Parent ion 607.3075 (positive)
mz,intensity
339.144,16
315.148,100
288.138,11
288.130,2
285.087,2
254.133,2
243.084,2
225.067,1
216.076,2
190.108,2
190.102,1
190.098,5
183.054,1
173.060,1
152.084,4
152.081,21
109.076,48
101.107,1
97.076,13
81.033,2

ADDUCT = [2M+Na]+
FORMULA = C16H21FN2O2
SMILES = CCC(C(=O)N1CCCNC(=O)C1C)c1ccc(F)cc1
NAME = 4-[2-(4-fluorophenyl)butanoyl]-3-methyl-1,4-diazepan-2-one
INSTRUMENT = Bruker timsTOF Pro 2
COLLISION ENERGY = 60 eV
CCS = 241.2
